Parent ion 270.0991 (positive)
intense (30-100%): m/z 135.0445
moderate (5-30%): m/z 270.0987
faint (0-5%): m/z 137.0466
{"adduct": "[M+H]+", "formula": "C13H11N5O2", "fragments": "135.0445 C8H7O2+", "smiles": "COc1ccc(C(=O)Nc2ccnc3ncnn23)cc1", "instrument": "Bruker timsTOF Pro 2", "collision_energy": "20 eV", "ccs": "161.8"}
